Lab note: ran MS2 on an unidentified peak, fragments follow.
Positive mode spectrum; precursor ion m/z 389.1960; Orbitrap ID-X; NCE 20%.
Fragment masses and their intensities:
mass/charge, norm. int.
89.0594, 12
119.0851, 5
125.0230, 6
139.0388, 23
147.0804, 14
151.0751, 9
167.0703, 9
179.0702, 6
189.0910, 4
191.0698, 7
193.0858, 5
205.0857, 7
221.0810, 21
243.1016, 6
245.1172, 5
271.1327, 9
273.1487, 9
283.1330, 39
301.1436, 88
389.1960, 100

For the [M+H]+ case the neutral comes to 389.1960 - 1.0073 = 388.1887 Da.
44 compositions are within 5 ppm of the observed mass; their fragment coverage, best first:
C22H28O6 +0.3 ppm, 100%
C15H28N6O4S -1.4 ppm, 96%
C16H29N4O5P +3.0 ppm, 96%
C15H25FN6O5 +4.3 ppm, 96%
Final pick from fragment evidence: C22H28O6, at +0.3 ppm, RDBE 9.
Working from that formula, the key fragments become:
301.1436 C18H21O4+, loss of C4H8O2
283.1330 C18H19O3+, loss of C4H10O3
147.0804 C10H11O+, loss of C12H18O5
139.0388 C7H7O3+, loss of C15H22O3
89.0594 C4H9O2+, loss of C18H20O4
Which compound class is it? Pyrans / Pyranones and derivatives
Confirmed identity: 7-desmethylcitreoviridin, C22H28O6, COc1cc(=O)oc(C=CC=CC=CC=CC2(C)OC(C)C(C)(O)C2O)c1C
